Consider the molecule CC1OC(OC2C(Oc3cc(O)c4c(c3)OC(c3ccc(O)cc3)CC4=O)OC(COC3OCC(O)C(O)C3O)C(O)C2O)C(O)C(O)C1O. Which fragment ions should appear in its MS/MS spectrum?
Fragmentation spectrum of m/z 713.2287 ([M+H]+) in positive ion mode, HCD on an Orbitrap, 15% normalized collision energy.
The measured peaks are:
| m/z | rel. int. |
|---|---|
| 85.0280 | 63 |
| 129.0543 | 108 |
| 147.0650 | 69 |
| 273.0760 | 999 |
| 315.0870 | 67 |
| 387.1080 | 66 |
| 405.1185 | 51 |
| 435.1298 | 53 |
